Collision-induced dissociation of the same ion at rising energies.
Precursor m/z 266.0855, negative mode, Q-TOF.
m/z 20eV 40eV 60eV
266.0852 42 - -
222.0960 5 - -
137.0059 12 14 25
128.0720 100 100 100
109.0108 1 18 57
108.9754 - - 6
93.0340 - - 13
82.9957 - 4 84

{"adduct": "[M-H]-", "fragments": "137.0059 C7H5OS-; 128.0720 C6H10NO2-; 109.0108 C6H5S-; 93.0340 C6H5O-; 82.9957 C4H3S-", "formula": "C13H17NO3S", "smiles": "O=C(O)C1CCCCN1C(=O)CCc1ccsc1"}
